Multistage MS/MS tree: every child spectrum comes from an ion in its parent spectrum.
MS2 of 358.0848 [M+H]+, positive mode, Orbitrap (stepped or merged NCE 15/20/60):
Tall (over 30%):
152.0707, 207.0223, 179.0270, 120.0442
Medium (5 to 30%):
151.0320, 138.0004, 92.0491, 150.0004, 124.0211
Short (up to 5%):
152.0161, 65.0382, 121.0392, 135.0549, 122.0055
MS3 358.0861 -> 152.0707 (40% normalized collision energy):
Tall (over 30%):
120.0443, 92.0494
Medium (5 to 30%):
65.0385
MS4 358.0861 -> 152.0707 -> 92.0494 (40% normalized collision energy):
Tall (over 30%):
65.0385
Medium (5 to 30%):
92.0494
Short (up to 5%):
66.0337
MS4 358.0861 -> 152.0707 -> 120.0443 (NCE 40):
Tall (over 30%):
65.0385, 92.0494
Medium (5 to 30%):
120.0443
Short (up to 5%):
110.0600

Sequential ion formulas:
C17H16N3O4S+ -(C9H6N2O2S)-> C8H10NO2+ -(C2H4O2)-> C6H6N+
C17H16N3O4S+ -(C9H6N2O2S)-> C8H10NO2+ -(CH4O)-> C7H6NO+
- Write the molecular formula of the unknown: C17H15N3O4S
- What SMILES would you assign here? S(CC(=O)Nc1ccccc1C(=O)OC)c1[nH]c(=O)cc(C)c1C#N
